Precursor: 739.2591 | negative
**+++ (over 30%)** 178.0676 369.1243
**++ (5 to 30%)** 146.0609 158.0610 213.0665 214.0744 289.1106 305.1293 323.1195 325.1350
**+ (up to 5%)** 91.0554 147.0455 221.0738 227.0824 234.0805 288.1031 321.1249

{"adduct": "[2M-H]-", "formula": "C20H19FN2O4", "fragments": "305.1293 C19H17N2O2-, 178.0676 C10H9FNO-, 158.0610 C10H8NO-", "smiles": "O=C(NC(Cc1ccccc1)C(=O)O)c1cc(N2CCCC2=O)ccc1F", "instrument": "Bruker timsTOF Pro 2", "collision_energy": "60 eV", "ccs": "255.2"}
